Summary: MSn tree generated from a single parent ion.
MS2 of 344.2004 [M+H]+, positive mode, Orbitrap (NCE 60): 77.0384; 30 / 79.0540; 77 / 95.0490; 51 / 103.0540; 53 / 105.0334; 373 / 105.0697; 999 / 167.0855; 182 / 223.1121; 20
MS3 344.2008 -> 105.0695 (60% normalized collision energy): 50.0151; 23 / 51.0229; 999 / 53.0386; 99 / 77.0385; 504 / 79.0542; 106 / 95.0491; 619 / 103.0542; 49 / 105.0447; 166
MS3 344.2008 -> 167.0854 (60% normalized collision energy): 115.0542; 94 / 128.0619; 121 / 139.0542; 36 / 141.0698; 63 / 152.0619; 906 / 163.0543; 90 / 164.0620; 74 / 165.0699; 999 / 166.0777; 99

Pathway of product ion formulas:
C24H26NO+ -(C16H17NO)-> C8H9+
C24H26NO+ -(C11H15NO)-> C13H11+
Formula: C24H25NO
Smiles: c1cccc(C(C)N2CCC2C(O)(c2ccccc2)c2ccccc2)c1
